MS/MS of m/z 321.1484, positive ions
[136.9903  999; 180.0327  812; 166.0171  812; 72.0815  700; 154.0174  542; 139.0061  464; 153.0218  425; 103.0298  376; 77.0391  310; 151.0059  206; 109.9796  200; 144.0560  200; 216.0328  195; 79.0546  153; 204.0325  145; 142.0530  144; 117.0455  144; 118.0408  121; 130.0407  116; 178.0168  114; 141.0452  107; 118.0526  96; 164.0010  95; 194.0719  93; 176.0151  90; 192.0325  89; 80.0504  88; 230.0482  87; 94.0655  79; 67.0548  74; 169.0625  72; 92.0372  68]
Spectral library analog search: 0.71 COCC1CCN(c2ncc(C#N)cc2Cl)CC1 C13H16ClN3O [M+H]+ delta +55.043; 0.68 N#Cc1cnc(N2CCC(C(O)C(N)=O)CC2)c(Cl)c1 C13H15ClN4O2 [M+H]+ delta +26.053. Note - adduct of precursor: [M+H]+. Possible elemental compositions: C13H24N2O5S (+1.7 ppm), C16H21ClN4O (+2.3 ppm), C15H21N4O2P (+2.8 ppm), C14H25FN2OS2 (+5.9 ppm), C17H16N6O (+8.0 ppm); 43 CHNOPSFCl formulas within 10 ppm. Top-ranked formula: C16H21ClN4O. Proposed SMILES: C1OCC2CN(c3ncc(C#N)cc3Cl)CC12CN(C)CC. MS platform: Bruker timsTOF Pro 2. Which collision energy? 60 eV.
